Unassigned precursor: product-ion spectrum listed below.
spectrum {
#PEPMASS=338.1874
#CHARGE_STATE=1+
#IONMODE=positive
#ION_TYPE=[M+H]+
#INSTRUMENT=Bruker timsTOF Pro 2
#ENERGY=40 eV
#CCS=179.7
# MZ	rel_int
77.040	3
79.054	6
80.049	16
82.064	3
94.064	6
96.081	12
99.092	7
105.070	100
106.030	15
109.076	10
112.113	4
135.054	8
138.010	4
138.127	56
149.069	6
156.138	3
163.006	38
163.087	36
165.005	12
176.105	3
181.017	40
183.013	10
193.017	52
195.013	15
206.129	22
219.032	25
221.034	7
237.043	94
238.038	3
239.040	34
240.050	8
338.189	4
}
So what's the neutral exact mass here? 337.1790. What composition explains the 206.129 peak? C11H16N3O+. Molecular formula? C20H23N3O2. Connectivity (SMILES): CC(C(=O)N1CCCN(C(=O)c2ccncc2)CC1)c1ccccc1.
